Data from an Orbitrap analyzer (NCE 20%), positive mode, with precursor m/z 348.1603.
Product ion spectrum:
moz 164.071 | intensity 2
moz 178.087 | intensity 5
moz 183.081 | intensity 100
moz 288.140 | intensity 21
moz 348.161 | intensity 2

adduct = [M+H]+
formula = C22H21NO3
fragments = 288.140 C20H18NO+, 183.081 C13H11O+, 178.087 C10H12NO2+
neutral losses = C2H4O2 (acetic acid) to 288.140
smiles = O=C(O)CCc1ccc(NCc2cccc(Oc3ccccc3)c2)cc1
